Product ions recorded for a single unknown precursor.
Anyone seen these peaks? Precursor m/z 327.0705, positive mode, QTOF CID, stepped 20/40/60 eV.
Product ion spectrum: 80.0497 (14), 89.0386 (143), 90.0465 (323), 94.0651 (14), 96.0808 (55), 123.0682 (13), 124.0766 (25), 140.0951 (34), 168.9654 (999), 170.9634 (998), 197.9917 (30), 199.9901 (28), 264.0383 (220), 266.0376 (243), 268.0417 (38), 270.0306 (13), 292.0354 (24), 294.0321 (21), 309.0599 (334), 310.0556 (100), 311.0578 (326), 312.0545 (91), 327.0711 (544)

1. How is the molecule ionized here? [M+H]+
2. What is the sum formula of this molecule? C14H19BrN2O2
3. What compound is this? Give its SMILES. NC(=O)CC1(O)CCCN(Cc2cccc(Br)c2)C1
4. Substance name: 2-{1-[(3-bromophenyl)methyl]-3-hydroxypiperidin-3-yl}acetamide
